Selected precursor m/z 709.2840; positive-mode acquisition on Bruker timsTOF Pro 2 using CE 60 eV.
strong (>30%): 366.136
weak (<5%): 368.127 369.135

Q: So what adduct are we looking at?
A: [2M+Na]+
Q: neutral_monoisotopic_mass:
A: 343.1467
Q: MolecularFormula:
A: C17H21N5OS
